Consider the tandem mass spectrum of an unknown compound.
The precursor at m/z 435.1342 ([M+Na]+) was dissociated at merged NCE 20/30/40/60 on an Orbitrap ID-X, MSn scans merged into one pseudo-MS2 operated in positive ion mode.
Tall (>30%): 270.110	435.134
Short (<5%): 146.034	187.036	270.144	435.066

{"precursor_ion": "C22H24N2NaO4S+", "formula": "C22H24N2O4S", "rdbe": "12", "smiles": "COc1ccccc1OCC(=O)N1CCC(Oc2nc3c(C)cccc3s2)CC1"}
